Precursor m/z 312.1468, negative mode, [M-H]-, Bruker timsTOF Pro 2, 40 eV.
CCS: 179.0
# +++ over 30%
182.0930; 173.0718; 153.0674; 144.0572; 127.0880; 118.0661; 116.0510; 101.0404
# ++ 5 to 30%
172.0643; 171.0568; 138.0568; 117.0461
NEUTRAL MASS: 313.1539
FORMULA: C16H19N5O2
GROUPS: amide, benzene ring
NAME: 1-[2-(4-phenyl-1H-1,2,3-triazol-1-yl)acetamido]cyclopentane-1-carboxamide
SMILES: NC(=O)C1(NC(=O)Cn2cc(-c3ccccc3)nn2)CCCC1
